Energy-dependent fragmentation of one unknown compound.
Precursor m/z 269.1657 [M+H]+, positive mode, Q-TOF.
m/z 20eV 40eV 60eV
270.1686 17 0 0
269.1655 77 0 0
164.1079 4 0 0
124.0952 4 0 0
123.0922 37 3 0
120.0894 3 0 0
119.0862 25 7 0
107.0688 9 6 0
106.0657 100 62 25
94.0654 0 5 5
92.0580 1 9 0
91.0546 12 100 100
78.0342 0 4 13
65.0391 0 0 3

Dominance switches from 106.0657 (C7H8N+) to 91.0546 (C7H7+) across the collision energy range.
List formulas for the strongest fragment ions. 123.0922 C7H11N2+, 119.0862 C9H11+, 106.0657 C7H8N+, 91.0546 C7H7+, 78.0342 C5H4N+. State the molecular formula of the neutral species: C17H20N2O. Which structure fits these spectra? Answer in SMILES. CCC(C(=O)NCCc1ccccn1)c1ccccc1. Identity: 2-phenyl-N-[2-(pyridin-2-yl)ethyl]butanamide.
